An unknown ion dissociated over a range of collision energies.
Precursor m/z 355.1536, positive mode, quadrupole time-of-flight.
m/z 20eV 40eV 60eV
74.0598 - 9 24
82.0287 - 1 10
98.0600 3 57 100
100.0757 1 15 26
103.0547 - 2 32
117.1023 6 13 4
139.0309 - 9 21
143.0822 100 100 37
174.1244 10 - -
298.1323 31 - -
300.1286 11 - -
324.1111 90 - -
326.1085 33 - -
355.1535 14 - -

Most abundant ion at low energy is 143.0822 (C6H11N2O2+); at high energy it is 98.0600 (C5H8NO+).
Q: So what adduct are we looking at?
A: [M+H]+
Q: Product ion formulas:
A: 324.1111 C15H19ClN3O3+, 298.1323 C14H21ClN3O2+, 174.1244 C7H16N3O2+, 143.0822 C6H11N2O2+, 139.0309 C8H8Cl+, 117.1023 C5H13N2O+, 103.0547 C8H7+, 100.0757 C5H10NO+
Q: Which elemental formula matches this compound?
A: C16H23ClN4O3
Q: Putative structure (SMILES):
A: CNC(=O)NCC1CN(C(=O)NCCc2cccc(Cl)c2)CCO1
